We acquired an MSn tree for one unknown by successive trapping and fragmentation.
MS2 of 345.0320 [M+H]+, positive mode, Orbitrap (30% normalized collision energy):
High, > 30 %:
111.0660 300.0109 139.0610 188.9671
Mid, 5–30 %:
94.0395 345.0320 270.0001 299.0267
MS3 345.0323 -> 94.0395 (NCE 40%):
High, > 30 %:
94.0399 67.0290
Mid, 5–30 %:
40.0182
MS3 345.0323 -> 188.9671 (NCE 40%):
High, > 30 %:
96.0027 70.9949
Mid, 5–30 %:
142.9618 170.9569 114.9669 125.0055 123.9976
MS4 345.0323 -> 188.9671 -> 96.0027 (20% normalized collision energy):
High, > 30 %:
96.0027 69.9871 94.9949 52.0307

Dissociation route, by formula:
C11H13N4O5S2+ -(C7H9NO5S2)-> C4H4N3+
C11H13N4O5S2+ -(C5H8N4O2)-> C6H5O3S2+ -(CHO3S)-> C5H4S+
Question: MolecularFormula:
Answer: C11H12N4O5S2
Question: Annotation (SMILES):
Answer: Cc1cc(S(=O)(=O)Nc2cnn(CC(N)=O)c2)sc1C(=O)O
